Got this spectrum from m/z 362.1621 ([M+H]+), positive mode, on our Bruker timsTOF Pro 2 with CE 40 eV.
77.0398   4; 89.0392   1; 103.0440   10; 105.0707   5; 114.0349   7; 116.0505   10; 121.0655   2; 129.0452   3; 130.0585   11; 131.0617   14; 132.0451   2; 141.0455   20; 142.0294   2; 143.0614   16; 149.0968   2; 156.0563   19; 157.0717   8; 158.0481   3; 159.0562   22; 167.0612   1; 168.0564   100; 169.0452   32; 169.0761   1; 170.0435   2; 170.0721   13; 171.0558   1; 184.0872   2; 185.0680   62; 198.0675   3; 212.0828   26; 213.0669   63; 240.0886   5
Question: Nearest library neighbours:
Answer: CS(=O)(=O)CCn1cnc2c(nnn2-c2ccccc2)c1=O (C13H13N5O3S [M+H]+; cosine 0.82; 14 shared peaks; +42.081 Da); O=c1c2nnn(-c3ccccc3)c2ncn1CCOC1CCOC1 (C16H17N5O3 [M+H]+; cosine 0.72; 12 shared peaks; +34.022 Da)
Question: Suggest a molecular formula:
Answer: C20H19N5O2
Question: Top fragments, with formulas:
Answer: 240.0886 C12H10N5O+; 105.0707 C8H9+; 77.0398 C6H5+
Question: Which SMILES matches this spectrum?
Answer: Cc1cccc(C)c1OCCn1cnc2c(nnn2-c2ccccc2)c1=O
